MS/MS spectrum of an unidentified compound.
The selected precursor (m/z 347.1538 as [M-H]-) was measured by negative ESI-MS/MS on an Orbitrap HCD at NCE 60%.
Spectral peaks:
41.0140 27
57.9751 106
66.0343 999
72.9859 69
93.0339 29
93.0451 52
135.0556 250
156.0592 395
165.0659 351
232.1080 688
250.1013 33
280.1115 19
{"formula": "C17H24N4O2S", "smiles": "CC(C)Cc1nnc(NC(=O)CC2(n3cccc3)CCOCC2)s1", "name": "EiM08-38804"}
